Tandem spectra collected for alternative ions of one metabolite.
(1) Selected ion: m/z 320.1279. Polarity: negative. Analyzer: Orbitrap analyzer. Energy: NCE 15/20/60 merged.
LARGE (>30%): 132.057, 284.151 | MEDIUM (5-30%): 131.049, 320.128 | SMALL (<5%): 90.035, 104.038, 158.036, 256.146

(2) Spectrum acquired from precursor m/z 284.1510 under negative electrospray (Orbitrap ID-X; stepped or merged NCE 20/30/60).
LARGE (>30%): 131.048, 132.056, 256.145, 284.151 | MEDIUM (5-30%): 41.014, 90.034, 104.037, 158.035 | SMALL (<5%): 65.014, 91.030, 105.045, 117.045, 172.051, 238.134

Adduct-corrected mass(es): 285.1585 from 320.1279 as [M+Cl]-; 285.1583 from 284.1510 as [M-H]-.
FORMULA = C15H19N5O
FRAGMENTS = from the [M-H]- precursor, 90.034 C6H4N-
SMILES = O=C(CC1CCCCC1)Nc1cccc(-n2cnnn2)c1
NAME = 2-CYCLOHEXYL-N-[3-(1H-1,2,3,4-TETRAAZOL-1-YL)PHENYL]ACETAMIDE
